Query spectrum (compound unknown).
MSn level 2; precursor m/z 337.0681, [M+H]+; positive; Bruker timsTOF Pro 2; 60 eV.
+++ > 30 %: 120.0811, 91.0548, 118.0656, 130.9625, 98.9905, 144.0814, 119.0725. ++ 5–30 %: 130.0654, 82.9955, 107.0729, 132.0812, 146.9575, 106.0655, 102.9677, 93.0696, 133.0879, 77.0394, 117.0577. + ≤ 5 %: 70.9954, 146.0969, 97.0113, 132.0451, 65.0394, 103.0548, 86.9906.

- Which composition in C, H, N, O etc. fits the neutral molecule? C15H16N2O3S2
- Which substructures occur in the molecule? lactam; sulfonamide; benzene ring; thiophene
- Any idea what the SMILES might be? Cc1ccc(N2CCC(NS(=O)(=O)c3cccs3)C2=O)cc1
